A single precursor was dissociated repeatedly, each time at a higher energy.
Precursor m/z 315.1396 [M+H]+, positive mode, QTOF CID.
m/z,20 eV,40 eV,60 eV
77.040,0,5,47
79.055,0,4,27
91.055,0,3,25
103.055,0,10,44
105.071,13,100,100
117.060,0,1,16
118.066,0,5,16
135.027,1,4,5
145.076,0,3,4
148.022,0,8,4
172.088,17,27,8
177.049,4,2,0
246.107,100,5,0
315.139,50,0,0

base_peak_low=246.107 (C13H16N3S+); base_peak_high=105.071 (C8H9+)
1. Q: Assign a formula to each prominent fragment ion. 246.107 C13H16N3S+, 172.088 C10H10N3+, 118.066 C8H8N+, 105.071 C8H9+, 103.055 C8H7+, 91.055 C7H7+, 79.055 C6H7+, 77.040 C6H5+
2. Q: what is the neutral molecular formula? C15H18N6S
3. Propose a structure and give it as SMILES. n1sc(NCc2cccc(Cn3cncn3)c2)nc1C(C)C
4. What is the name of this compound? 3-(propan-2-yl)-N-({3-[(1H-1,2,4-triazol-1-yl)methyl]phenyl}methyl)-1,2,4-thiadiazol-5-amine
